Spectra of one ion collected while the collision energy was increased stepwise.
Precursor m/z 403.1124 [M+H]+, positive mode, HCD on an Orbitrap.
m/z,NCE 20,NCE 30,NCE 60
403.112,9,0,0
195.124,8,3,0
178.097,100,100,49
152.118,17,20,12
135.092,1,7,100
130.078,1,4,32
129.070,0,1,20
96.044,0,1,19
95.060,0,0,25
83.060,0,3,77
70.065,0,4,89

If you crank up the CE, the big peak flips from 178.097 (C9H12N3O+) to 135.092 (C8H11N2+).
FRAGMENTS: 178.097 C9H12N3O+; 152.118 C8H14N3+; 135.092 C8H11N2+; 130.078 C10H10+; 129.070 C10H9+; 96.044 C5H6NO+; 95.060 C5H7N2+; 83.060 C4H7N2+
FORMULA: C19H23BrN4O
SMILES: Cc1cnn(C2CCN(C(=O)NCC3(c4cccc(Br)c4)CC3)C2)c1
